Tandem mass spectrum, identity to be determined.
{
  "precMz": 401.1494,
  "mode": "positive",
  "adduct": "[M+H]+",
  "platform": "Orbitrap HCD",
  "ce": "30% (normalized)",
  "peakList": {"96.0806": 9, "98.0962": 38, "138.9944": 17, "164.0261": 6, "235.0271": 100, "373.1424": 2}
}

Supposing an [M+H]+ ion, M works out to 401.1494 - 1.0073 = 400.1421 Da.
78 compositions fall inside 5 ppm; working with C19H21ClN6O2 (+1.7 ppm; RDBE 12).
What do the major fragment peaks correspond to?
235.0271 C11H8ClN2O2+, loss of C8H14N4
98.0962 C6H12N+, loss of C13H10ClN5O2
96.0806 C6H10N+, loss of C13H12ClN5O2
Interpreted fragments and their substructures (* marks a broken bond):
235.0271 *C(=O)CCc1nnc(-c2ccc(Cl)cc2)o1
98.0962 *CC1CCN(*)CC1
96.0806 *CC1CCN(*)CC1
Taken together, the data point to O=C(CCc1nnc(-c2ccc(Cl)cc2)o1)N1CCC(Cn2ccnn2)CC1 (C19H21ClN6O2).
